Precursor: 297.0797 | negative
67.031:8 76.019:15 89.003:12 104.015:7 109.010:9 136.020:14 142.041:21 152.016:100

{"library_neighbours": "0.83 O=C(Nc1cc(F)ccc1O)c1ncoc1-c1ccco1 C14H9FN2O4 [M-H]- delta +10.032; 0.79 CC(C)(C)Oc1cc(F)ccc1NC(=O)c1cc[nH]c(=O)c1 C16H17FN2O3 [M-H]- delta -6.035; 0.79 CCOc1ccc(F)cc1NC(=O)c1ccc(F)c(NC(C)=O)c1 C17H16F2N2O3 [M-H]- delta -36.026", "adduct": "[M-H]-", "candidate_formulas": "C15H11FN4O2 (+1.3 ppm), C15H20ClO2P (-6.6 ppm), C18H18S2 (+6.7 ppm), C13H10F4N4 (+9.5 ppm); 43 CHNOPSFCl formulas within 10 ppm", "formula": "C15H11FN4O2", "fragments": "152.016 C7H3FNO2-; 142.041 C8H4N3-; 136.020 C7H3FNO-; 109.010 C6H2FO-; 104.015 C6H2NO-; 89.003 C6HO-; 76.019 C5H2N-", "smiles": "O=C(Nc1cc(F)ccc1O)c1cc(-n2cccn2)ccn1", "instrument": "Bruker timsTOF Pro 2", "collision_energy": "60 eV", "ccs": "169.3"}
